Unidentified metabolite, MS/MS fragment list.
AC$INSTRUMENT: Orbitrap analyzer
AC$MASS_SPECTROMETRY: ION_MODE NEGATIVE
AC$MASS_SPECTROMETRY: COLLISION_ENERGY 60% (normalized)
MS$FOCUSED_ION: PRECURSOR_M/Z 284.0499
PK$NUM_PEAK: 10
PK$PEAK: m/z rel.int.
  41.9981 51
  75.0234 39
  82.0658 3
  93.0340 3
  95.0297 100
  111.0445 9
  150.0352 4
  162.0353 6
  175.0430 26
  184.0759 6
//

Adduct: [M-H]-
Neutral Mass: 285.0568
Precursor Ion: C13H12ClFNO3-
Fragments: 111.0445 C6H7O2-; 95.0297 C6H4F-; 93.0340 C6H5O-; 75.0234 C6H3-; 41.9981 CNO-
Diagnostic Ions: 41.9981 = cyanate
Formula: C13H13ClFNO3
Rdbe: 7
Groups: carboxylic acid, amide, benzene ring, aryl fluoride, aryl chloride
Smiles: O=C(NC1(C(=O)O)CCCC1)c1cccc(F)c1Cl
